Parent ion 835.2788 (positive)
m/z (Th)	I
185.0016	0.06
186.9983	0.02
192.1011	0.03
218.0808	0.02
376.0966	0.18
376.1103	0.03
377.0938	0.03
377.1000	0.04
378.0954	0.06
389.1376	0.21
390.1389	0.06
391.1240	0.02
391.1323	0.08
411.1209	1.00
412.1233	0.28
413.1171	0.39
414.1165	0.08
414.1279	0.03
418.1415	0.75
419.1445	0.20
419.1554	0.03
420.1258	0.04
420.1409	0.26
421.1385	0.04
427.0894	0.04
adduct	[2M+H]+
formula	C22H24ClNO5
fragments	418.1415 C22H25ClNO5+, 185.0016 C8H6ClO3+
smiles	COC(=O)c1cccc2c1CCCN2C(=O)c1cc(Cl)c(OC(C)C)c(OC)c1
instrument	Bruker timsTOF Pro 2
collision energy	20/40/60 eV combined
ccs	278.0
